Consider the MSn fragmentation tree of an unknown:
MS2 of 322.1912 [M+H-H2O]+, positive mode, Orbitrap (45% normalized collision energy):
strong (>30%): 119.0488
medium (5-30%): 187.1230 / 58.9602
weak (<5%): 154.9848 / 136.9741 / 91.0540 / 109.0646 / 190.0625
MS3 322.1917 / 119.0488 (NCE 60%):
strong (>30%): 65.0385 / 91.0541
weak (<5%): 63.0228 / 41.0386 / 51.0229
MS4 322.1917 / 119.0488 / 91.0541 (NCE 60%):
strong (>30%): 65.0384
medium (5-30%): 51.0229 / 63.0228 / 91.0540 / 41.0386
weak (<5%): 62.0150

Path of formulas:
C20H24N3O+, minus C12H17N3 gives C8H7O+, minus CO gives C7H7+
1. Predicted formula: C20H25N3O2
2. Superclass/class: Benzene and substituted derivatives / Anilides
3. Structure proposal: Cc1ccc(C(=O)NCCCCCC(=O)Nc2ccccc2N)cc1
